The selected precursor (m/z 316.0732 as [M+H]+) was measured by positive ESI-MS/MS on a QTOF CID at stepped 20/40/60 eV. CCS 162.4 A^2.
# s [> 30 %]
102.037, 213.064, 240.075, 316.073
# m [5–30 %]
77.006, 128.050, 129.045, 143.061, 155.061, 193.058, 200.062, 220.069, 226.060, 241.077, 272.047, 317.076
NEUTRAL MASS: 315.0653
FORMULA: C13H12F3N3OS
RDBE: 8
SMILES: O=S1CCN(c2nc(C(F)(F)F)nc3ccccc23)CC1
